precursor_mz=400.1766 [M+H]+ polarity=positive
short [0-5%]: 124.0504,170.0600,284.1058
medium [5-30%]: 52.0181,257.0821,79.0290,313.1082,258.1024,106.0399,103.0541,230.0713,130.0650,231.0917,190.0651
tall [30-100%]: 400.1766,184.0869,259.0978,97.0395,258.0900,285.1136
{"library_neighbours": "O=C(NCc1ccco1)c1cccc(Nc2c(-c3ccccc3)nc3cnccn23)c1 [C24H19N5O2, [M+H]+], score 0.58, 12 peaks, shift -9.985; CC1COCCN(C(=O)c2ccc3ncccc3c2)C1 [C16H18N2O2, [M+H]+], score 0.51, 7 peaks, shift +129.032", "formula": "C23H21N5O2", "smiles": "c1nccn2c(Nc3cccc(C(=O)N4CCOCC4)c3)c(-c3ccccc3)nc12", "name": "N-[3-(MORPHOLINE-4-CARBONYL)PHENYL]-2-PHENYLIMIDAZO[1,2-A]PYRAZIN-3-AMINE", "instrument": "Orbitrap ID-X, MSn scans merged into one pseudo-MS2", "collision_energy": "merged NCE 20/40/45/60"}
